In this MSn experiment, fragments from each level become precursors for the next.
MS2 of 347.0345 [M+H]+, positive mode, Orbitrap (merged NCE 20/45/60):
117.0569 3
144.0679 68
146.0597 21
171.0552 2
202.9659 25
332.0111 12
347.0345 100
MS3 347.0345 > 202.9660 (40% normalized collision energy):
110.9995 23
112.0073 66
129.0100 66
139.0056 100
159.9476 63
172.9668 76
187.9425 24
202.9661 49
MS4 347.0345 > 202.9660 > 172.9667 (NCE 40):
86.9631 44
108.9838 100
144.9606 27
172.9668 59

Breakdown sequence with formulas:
C17H13Cl2N2O2+ -(C9H8N2)-> C8H5Cl2O2+
Formula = C17H12Cl2N2O2
Smiles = COc1c(Cl)cc(C(=O)Nc2cccc3ncccc23)cc1Cl
Name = 3,5-dichloro-4-methoxy-N-(5-quinolinyl)benzamide
